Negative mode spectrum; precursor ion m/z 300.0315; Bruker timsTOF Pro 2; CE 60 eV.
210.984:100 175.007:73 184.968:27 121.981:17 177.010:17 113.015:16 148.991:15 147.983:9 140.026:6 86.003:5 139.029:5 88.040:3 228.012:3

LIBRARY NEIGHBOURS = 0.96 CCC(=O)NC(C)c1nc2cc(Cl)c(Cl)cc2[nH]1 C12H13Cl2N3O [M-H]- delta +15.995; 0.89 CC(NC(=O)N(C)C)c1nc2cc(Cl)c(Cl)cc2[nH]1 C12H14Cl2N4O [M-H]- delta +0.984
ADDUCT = [M-H]-
CANDIDATE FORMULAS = C12H13Cl2N3O2 (+1.0 ppm), C9H17FNO3PS2 (+5.4 ppm), C7H12F5NO4S (-6.5 ppm), C19H8FNS (+8.7 ppm), C8H17ClN3O3PS (-9.6 ppm); 56 CHNOPSFCl formulas within 10 ppm
FORMULA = C12H13Cl2N3O2
PRECURSOR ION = C12H12Cl2N3O2-
FRAGMENTS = 210.984 C9H5Cl2N2-, 184.968 C7H3Cl2N2-, 175.007 C9H4ClN2-, 148.991 C7H2ClN2-, 113.015 C7HN2-
SMILES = COCC(=O)NC(C)c1nc2cc(Cl)c(Cl)cc2[nH]1
